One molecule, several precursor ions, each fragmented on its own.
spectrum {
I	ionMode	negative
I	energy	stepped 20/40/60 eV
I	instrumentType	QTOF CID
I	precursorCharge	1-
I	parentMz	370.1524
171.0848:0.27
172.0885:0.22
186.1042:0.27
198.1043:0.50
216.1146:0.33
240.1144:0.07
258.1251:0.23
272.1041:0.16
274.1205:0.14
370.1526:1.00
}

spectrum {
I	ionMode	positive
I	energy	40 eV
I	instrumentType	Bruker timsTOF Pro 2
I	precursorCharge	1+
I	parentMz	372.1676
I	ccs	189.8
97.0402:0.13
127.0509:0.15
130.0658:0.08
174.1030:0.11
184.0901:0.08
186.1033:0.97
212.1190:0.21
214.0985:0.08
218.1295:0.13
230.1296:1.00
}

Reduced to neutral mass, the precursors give 371.1597 from 370.1524 as [M-H]-; 371.1603 from 372.1676 as [M+H]+.
Question: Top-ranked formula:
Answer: C18H21N5O4
Question: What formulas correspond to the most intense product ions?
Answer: from the [M-H]- precursor, 258.1251 C14H16N3O2-, 216.1146 C12H14N3O-, 198.1043 C12H12N3-, 186.1042 C11H12N3-, 172.0885 C10H10N3-
Question: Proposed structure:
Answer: C(OCc1nc(C)no1)C(=O)Nc1cc(-c2ccccc2C)nn1CCO
